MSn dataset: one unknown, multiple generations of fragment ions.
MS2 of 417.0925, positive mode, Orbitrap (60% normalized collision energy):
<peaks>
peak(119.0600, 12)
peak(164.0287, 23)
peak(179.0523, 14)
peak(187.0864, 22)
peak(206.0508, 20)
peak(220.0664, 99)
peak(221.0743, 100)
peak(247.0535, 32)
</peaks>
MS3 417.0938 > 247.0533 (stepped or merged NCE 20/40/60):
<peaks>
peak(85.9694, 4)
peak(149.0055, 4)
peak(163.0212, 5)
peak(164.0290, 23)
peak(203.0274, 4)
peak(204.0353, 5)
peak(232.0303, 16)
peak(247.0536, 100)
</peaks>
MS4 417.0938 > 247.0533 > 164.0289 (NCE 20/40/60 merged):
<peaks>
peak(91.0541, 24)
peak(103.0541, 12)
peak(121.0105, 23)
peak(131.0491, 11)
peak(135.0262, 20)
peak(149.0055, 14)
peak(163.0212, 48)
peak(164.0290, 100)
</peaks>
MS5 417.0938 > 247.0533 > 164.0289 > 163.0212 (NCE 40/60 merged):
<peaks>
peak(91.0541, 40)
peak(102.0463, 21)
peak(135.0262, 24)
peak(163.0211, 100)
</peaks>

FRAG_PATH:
C20H21N2O4S2+ -(C8H10O2S)-> C12H11N2O2S+
State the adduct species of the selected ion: [M+H]+. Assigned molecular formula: C20H20N2O4S2. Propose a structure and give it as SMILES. COc1ccc(-c2nc(NC(=O)CS(=O)(=O)c3ccc(C)cc3)sc2C)cc1.
